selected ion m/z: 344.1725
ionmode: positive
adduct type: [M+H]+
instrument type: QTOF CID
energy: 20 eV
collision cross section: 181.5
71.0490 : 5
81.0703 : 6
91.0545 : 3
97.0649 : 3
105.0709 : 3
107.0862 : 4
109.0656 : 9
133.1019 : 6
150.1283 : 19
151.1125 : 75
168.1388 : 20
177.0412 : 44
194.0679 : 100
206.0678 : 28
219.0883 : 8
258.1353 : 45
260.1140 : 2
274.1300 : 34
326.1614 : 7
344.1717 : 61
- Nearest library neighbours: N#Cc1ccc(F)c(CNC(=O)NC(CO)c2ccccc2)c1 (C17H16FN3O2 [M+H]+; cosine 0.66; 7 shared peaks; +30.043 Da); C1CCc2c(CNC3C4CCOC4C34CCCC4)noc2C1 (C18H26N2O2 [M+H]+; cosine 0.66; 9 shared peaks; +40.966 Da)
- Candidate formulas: C17H21N5O3 (+2.3 ppm), C11H23F2N5O5 (-4.4 ppm), C14H31ClNO4P (-7.9 ppm); 41 CHNOPSFCl formulas within 10 ppm
- Which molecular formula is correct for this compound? C17H21N5O3
- Which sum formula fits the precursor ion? C17H22N5O3+
- Top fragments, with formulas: 274.1300 C13H16N5O2+, 258.1353 C13H16N5O+, 206.0678 C8H8N5O2+, 194.0679 C7H8N5O2+, 177.0412 C7H5N4O2+, 168.1388 C10H18NO+, 151.1125 C10H15O+, 150.1283 C10H16N+
- Give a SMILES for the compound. Cn1cnc2c(C(=O)N3CC4(CCC4)C3C3CCCO3)n[nH]c2c1=O
